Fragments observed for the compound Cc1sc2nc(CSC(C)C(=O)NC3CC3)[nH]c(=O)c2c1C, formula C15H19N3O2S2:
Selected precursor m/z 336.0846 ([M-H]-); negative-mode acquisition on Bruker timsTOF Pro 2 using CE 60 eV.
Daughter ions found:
Intense (> 30 %): 193.044 [C9H9N2OS-] | Moderate (5–30 %): 150.034 / 151.010 / 152.018 / 191.028 [C9H7N2OS-] / 192.035 [C9H8N2OS-] / 223.000 [C9H7N2OS2-] / 224.007 [C9H8N2OS2-]
Collision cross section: 180.6
